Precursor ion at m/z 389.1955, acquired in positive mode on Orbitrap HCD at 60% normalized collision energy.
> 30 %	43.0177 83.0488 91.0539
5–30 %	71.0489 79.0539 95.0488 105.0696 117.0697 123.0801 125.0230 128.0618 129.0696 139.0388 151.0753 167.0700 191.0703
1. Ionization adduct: [M+H]+
2. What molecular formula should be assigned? C22H28O6
3. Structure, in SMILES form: COc1cc(=O)oc(C=CC=CC=CC=CC2(C)OC(C)C(C)(O)C2O)c1C
4. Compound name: 7-desmethylcitreoviridin
